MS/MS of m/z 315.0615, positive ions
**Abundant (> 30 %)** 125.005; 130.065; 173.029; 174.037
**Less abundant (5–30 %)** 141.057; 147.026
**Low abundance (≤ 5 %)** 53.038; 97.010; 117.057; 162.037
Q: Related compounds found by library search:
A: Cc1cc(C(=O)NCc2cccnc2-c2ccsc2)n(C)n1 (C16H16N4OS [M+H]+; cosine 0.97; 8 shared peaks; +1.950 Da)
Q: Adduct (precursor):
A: [M+H]+
Q: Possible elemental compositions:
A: C9H15ClF4O5 (-0.6 ppm), C16H14N2OS2 (-1.7 ppm), C11H14F3O5P (+3.6 ppm), C10H16ClF5OS (+3.7 ppm), C16H8F6 (+3.8 ppm); 43 CHNOPSFCl formulas within 5 ppm
Q: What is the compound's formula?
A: C16H14N2OS2
Q: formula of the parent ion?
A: C16H15N2OS2+
Q: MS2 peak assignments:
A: 174.037 C10H8NS+; 173.029 C10H7NS+; 125.005 C6H5OS+
Q: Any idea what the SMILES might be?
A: Cc1csc(C(=O)NCc2cccnc2-c2cccs2)c1
Q: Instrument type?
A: Orbitrap ID-X
Q: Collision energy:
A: 60% (normalized)
